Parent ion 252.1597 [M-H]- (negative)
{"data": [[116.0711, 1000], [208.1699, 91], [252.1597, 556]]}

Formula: C14H23NO3
Neutral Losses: CO2 (carbon dioxide) to 208.1699
Smiles: CCC(C(=O)O)N(C)C(=O)CC1CC2CCC1C2
Instrument: Orbitrap ID-X
Collision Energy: 20% (normalized)
